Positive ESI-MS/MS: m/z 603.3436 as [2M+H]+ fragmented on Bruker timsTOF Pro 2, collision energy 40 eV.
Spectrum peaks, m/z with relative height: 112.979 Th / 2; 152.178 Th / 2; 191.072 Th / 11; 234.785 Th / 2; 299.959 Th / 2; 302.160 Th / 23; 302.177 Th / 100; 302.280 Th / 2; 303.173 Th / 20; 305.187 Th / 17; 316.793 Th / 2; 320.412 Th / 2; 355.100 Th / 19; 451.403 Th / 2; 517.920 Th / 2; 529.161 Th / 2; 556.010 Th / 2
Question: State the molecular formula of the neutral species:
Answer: C18H23NO3
Question: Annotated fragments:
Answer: 302.177 C18H24NO3+, 191.072 C11H11O3+
Question: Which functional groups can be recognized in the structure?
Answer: amide; benzene ring; piperidine
Question: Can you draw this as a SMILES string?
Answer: O=C(c1ccc(OC2CCOC2)cc1)N1CCC2(CC1)CC2
